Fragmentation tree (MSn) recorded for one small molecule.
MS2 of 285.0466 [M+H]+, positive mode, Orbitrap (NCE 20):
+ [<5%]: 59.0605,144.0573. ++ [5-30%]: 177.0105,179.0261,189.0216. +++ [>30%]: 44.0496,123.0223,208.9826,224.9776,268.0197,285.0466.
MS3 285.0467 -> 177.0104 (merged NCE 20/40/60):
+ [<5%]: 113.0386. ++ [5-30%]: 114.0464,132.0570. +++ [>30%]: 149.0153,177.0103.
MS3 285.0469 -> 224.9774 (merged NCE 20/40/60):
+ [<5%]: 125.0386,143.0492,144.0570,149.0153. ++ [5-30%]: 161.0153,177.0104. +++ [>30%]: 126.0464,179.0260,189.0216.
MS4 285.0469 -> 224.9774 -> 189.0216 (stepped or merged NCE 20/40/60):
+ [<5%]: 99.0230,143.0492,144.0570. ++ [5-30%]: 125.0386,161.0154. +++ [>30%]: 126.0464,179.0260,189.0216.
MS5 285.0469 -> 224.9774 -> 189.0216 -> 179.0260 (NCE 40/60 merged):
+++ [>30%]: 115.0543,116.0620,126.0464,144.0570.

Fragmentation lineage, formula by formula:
C12H14ClN2O2S+ -(C2H8N2)-> C10H6ClO2S+
1. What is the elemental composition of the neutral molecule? C12H13ClN2O2S
2. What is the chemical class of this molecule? Naphthalene sulfonic acids and derivatives
3. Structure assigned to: N-(2-Aminoethyl)-5-chloronaphthalene-1-sulfonamide
4. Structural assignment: NCCNS(=O)(=O)c1cccc2c(Cl)cccc12
